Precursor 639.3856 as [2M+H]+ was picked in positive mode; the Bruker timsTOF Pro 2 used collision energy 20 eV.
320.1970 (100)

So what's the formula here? C17H25N3O3. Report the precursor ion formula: C34H51N6O6+.
